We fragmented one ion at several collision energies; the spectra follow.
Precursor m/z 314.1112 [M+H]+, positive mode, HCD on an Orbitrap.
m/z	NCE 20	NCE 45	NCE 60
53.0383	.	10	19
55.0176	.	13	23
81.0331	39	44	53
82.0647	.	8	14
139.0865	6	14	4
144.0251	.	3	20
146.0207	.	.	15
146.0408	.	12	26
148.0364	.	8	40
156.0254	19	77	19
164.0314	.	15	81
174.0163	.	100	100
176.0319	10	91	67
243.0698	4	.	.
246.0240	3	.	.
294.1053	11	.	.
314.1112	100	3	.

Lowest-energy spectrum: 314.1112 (C14H15F3N3O2+) on top. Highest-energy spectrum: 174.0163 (C7H3F3NO+) on top.
- Peak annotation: 294.1053 C14H14F2N3O2+, 176.0319 C7H5F3NO+, 174.0163 C7H3F3NO+, 156.0254 C7H4F2NO+, 148.0364 C6H5F3N+, 146.0207 C6H3F3N+, 139.0865 C7H11N2O+, 82.0647 C5H8N+
- Identify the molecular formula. C14H14F3N3O2
- Compound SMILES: O=C1CC2(CCN(C(=O)c3cncc(C(F)(F)F)c3)C2)CN1
